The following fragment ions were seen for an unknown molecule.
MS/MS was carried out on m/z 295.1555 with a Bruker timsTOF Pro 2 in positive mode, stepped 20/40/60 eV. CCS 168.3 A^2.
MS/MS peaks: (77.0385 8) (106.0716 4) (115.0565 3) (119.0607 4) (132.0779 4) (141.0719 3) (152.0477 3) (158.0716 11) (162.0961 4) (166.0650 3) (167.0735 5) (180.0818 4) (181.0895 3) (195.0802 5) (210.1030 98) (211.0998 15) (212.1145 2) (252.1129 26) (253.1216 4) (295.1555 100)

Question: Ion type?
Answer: [M+H-NH3]+
Question: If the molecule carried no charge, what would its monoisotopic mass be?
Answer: 311.1746
Question: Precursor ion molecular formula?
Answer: C17H19N4O+
Question: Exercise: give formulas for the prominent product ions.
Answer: 252.1129 C15H14N3O+; 210.1030 C13H12N3+; 77.0385 C6H5+
Question: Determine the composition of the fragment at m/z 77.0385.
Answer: C6H5+
Question: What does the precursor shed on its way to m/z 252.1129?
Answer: C2H5N
Question: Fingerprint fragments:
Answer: 77.0385 = phenyl
Question: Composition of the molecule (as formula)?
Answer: C17H21N5O
Question: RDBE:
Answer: 10
Question: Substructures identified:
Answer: amide; primary amine; benzene ring; pyrazole; pyrimidine
Question: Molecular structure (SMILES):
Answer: Cc1nc2c3ccccc3nn2c(C)c1CCC(=O)NCCN
